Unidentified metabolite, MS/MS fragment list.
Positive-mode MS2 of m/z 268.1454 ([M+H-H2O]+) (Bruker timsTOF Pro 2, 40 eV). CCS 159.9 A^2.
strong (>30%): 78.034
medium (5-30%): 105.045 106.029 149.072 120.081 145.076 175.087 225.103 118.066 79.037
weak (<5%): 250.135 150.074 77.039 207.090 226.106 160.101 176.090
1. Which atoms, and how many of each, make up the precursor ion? C16H18N3O+
2. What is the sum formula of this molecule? C16H19N3O2
3. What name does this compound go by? 2-{[1-(4-methoxyphenyl)ethyl](methyl)amino}pyridine-4-carboxamide
4. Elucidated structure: COc1ccc(C(C)N(C)c2cc(C(N)=O)ccn2)cc1
